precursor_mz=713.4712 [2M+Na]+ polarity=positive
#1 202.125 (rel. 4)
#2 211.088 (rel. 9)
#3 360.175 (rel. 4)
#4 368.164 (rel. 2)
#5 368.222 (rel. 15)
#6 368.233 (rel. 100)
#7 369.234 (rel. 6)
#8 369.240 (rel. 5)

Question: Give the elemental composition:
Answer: C20H31N3O2
Question: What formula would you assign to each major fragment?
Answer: 211.088 C13H11N2O+
Question: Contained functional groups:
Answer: amide; tertiary amine; benzene ring; piperidine
Question: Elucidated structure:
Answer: CC(C)C(C(=O)NCc1cccc(C(=O)N(C)C)c1)N1CCCCC1
Question: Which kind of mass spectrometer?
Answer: Bruker timsTOF Pro 2
Question: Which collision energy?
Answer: 60 eV
Question: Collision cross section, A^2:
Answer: 266.1
